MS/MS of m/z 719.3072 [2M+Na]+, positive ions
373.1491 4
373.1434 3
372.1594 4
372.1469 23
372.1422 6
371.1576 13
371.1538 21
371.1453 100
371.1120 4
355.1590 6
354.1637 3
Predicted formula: C20H20N4O2. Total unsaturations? 13. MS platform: Bruker timsTOF Pro 2. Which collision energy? 40 eV. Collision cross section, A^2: 260.3.
